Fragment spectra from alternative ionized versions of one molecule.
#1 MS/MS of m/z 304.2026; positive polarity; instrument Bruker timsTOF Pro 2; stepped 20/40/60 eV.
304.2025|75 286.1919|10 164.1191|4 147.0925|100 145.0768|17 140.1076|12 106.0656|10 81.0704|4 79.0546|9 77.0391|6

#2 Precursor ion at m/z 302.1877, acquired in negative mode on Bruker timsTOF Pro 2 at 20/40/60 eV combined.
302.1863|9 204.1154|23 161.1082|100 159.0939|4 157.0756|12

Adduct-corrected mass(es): 303.1953 from 304.2026 as [M+H]+; 303.1950 from 302.1877 as [M-H]-.
Question: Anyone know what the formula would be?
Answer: C17H25N3O2
Question: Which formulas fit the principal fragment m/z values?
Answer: from the [M-H]- precursor, 204.1154 C11H14N3O-
Question: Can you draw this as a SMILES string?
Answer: Cc1ncc2c(n1)CCCC2NC(=O)CC1(O)CCCCC1
